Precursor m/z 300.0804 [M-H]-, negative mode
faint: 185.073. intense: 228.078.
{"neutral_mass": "301.0885", "candidate_formulas": "C10H15F4N3OS (+1.6 ppm), C15H15N3O2S (-2.7 ppm), C16H16NO3P (+3.0 ppm), C23H11N (-4.9 ppm), C11H16F4NO2P (+7.3 ppm); 45 CHNOPSFCl formulas within 10 ppm", "formula": "C15H15N3O2S", "rdbe": "10", "groups": "amide, lactam, benzene ring, thiazole", "smiles": "C(=O)(Nc1ncc(C)s1)c1ccc(N2CCCC2=O)cc1", "instrument": "Bruker timsTOF Pro 2", "collision_energy": "40 eV", "ccs": "178.9"}
